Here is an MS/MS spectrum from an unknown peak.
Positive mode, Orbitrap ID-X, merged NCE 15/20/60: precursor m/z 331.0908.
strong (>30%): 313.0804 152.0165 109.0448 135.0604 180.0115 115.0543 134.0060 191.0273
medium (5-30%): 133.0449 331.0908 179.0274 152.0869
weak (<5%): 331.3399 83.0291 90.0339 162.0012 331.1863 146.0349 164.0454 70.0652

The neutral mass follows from [M+H]+ as 331.0908 - 1.0073 = 330.0835 Da.
The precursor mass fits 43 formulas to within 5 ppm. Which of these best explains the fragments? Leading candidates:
C17H15FN2O2S -0.9 ppm, 100%
C8H17F2N6O2PS -1.3 ppm, 79%
C14H16F2N2O3S -4.4 ppm, 83%
Most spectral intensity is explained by C17H15FN2O2S; it sits at -0.9 ppm with RDBE 11.
Fragment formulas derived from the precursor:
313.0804 C17H14FN2OS+, loss of water (H2O)
191.0273 C9H7N2OS+, loss of C8H9FO
179.0274 C8H7N2OS+, loss of C9H9FO
152.0869 C9H11FN+, loss of C8H5NO2S
135.0604 C9H8F+, loss of C8H8N2O2S
134.0060 C7H4NS+, loss of C10H12FNO2
133.0449 C9H6F+, loss of C8H10N2O2S
115.0543 C9H7+, loss of C8H9FN2O2S
109.0448 C7H6F+, loss of C10H10N2O2S; fluorobenzyl
Parts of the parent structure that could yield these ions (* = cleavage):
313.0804 *CC(CNC(=O)c1nsc2ccccc12)c1ccc(F)cc1
191.0273 *CNC(=O)c1nsc2ccccc12
179.0274 *NC(=O)c1nsc2ccccc12
152.0869 *CC(CN*)c1ccc(F)cc1
This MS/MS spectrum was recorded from O=C(NCC(CO)c1ccc(F)cc1)c1nsc2ccccc12, which has the formula C17H15FN2O2S.
